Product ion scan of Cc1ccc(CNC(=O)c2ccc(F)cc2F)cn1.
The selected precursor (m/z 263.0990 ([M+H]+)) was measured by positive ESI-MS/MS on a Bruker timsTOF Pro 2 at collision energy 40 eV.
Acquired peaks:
mz[77.0394] = 8; mz[79.0549] = 5; mz[94.0661] = 5; mz[106.0662] = 48; mz[113.0207] = 12 C6H3F2+; mz[121.0770] = 5
mz[141.0154] = 100 C7H3F2O+; mz[245.0896] = 9 C14H11F2N2+; mz[263.1005] = 9 C14H13F2N2O+
